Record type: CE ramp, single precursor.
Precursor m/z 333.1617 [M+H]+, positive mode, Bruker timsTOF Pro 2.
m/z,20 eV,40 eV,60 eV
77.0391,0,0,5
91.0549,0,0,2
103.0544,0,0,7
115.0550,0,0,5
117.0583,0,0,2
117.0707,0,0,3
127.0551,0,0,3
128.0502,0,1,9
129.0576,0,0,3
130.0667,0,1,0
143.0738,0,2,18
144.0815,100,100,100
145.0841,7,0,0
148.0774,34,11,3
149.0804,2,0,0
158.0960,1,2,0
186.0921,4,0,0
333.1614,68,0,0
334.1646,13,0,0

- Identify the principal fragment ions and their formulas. 148.0774 C6H11FNO2+, 144.0815 C7H11FNO+, 143.0738 C7H10FNO+
- So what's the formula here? C18H21FN2O3
- 2D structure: c12ccccc1n(C)cc2CCC(=O)N1CCC(C(F)C(=O)O)C1
